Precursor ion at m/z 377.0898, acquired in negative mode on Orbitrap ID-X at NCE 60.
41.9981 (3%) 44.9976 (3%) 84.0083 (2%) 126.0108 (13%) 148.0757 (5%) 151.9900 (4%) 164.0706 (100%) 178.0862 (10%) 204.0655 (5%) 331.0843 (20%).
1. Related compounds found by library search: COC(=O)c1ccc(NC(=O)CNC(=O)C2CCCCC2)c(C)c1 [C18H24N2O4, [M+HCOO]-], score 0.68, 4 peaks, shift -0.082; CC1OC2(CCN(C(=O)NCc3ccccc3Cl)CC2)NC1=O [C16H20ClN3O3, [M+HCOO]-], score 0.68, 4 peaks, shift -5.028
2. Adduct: [M+HCOO]-
3. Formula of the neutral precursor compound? C17H17ClN2O3
4. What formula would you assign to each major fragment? 331.0843 C17H16ClN2O3-, 204.0655 C11H10NO3-, 178.0862 C10H12NO2-, 164.0706 C9H10NO2-, 126.0108 C6H5ClN-
5. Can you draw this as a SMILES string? O=C(CN1C(=O)C2C3CCC(C3)C2C1=O)Nc1cccc(Cl)c1
